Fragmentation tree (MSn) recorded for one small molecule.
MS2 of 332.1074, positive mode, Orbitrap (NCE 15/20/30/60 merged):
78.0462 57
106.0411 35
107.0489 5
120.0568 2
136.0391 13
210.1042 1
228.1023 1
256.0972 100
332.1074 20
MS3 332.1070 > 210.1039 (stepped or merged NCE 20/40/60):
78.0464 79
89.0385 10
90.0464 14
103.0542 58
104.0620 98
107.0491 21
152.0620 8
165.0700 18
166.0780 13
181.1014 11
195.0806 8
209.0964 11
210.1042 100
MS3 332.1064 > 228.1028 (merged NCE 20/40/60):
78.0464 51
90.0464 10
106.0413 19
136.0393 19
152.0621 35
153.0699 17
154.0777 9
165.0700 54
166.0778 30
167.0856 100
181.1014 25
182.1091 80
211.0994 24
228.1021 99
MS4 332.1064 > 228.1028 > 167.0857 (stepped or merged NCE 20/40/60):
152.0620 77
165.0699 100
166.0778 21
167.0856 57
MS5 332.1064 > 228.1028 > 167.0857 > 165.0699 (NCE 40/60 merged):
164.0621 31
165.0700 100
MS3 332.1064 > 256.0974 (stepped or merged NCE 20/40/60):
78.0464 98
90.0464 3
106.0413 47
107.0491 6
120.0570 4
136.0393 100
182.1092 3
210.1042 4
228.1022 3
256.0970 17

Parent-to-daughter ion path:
C16H18N3O3S+ -(CH4N3O2S)-> C15H14O+
C16H18N3O3S+ -(C2H4N2OS)-> C14H14NO2+ -(CH3NO2)-> C13H11+ -(H2)-> C13H9+
C16H18N3O3S+ -(CH4N2S)-> C15H14NO3+
Adduct: [M+H]+. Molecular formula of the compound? C16H17N3O3S. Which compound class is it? Nitrobenzenes. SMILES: N=C(N)SCCc1ccc(OCc2ccc([N+](=O)[O-])cc2)cc1.
